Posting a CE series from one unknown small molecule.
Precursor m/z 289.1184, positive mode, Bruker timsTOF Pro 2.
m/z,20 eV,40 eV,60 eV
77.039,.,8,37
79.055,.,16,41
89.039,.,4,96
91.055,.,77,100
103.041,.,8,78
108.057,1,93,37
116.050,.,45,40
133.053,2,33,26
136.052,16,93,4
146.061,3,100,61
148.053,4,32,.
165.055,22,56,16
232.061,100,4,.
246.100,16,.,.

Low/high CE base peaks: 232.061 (C12H10NO4+) / 91.055 (C7H7+).
Q: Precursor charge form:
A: [M+H]+
Q: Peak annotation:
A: 246.100 C13H14N2O3+; 232.061 C12H10NO4+; 146.061 C9H8NO+; 136.052 C8H8O2+; 108.057 C7H8O+; 91.055 C7H7+; 89.039 C7H5+; 79.055 C6H7+
Q: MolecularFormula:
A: C15H16N2O4
Q: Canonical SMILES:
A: COc1ccc(OC)c(-c2cc(C(=O)NC3CC3)no2)c1
